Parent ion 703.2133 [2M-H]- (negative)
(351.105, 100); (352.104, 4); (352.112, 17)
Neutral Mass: 352.1093
Formula: C16H20N2O5S
Instrument: Bruker timsTOF Pro 2
Collision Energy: 20 eV
Ccs: 259.4
